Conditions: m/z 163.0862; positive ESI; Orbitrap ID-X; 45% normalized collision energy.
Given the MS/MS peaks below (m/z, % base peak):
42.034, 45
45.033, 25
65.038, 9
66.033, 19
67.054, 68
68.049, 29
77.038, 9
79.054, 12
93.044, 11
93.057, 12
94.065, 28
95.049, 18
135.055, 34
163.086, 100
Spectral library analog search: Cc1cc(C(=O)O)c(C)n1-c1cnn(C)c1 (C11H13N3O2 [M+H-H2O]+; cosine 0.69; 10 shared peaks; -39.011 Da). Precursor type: [M+H-H2O]+. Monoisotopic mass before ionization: 180.0899. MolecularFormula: C9H12N2O2. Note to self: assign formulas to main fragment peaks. 135.055 C7H7N2O+, 93.057 C6H7N+, 93.044 C5H5N2+. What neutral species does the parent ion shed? C2H4 (ethylene) to 135.055. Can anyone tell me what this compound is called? 1-METHYL-4,5,6,7-TETRAHYDRO-1H-INDAZOLE-3-CARBOXYLIC ACID. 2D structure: Cn1nc(C(=O)O)c2c1CCCC2.
